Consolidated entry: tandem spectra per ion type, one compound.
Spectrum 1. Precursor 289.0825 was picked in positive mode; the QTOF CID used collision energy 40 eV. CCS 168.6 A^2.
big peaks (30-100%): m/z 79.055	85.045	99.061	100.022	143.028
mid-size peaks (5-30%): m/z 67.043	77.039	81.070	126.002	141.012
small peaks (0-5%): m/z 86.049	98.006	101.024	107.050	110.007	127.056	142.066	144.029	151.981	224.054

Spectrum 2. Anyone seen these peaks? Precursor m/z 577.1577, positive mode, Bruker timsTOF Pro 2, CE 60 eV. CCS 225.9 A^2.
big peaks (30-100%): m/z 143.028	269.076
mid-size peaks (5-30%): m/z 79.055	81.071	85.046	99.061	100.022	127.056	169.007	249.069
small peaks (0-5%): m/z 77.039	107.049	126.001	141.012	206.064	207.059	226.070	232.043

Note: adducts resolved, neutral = 288.0752 from 289.0825 as [M+H]+; 288.0752 from 577.1577 as [2M+H]+.
1. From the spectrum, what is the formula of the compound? C12H14F2N2O2S
2. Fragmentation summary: from the [M+H]+ precursor, 141.012 C5H5N2OS+; 100.022 C4H6NS+; 99.061 C6H8F+; 85.045 C5H6F+; 81.070 C6H9+
3. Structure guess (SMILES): NC(=O)c1cc(NC(=O)CC2CCCC2(F)F)cs1
